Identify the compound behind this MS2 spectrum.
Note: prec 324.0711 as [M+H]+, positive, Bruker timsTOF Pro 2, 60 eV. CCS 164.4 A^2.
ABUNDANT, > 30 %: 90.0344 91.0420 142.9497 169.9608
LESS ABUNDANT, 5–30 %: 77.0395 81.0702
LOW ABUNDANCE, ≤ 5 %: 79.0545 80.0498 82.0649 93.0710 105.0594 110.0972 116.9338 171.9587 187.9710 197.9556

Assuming [M+H]+, subtracting the adduct gives 324.0711 - 1.0073 = 323.0638 Da for the neutral.
Allowing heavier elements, C14H18BrN3O fits at +1.5 ppm (RDBE 7).
Observed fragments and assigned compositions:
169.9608 C6H5BrN+, loss of C8H14N2O
91.0420 C6H5N+, loss of C8H14BrN2O
90.0344 C6H4N+, loss of C8H15BrN2O
81.0702 C6H9+, loss of C8H10BrN3O
80.0498 C5H6N+, loss of C9H13BrN2O
79.0545 C6H7+, loss of C8H12BrN3O
77.0395 C6H5+, loss of C8H14BrN3O
Parts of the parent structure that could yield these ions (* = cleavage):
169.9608 *c1nc(C)ccc1Br
91.0420 *c1ccc(C)nc1*
90.0344 *c1ccc(C)nc1*
80.0498 *C(N)C1(*)CCC1
Identified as 6-(3-bromo-6-methylpyridine-2-carbonyl)-6-azaspiro[3.4]octan-8-amine (C14H18BrN3O); SMILES: N1(C(=O)c2nc(C)ccc2Br)CC(N)C2(CCC2)C1
